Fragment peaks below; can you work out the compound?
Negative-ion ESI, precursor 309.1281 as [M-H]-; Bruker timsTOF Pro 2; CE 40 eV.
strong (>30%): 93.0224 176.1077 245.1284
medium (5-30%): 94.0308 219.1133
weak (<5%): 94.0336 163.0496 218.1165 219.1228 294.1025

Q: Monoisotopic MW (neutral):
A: 310.1351
Q: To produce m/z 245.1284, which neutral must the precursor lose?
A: CH4OS
Q: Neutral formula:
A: C15H22N2O3S
Q: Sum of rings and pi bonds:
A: 6
Q: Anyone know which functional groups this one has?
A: amide; pyridine
Q: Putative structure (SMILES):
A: CS(=O)CCNC(=O)c1ccnc(OC2CCCCC2)c1
Q: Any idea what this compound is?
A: 2-(cyclohexyloxy)-N-(2-methanesulfinylethyl)pyridine-4-carboxamide
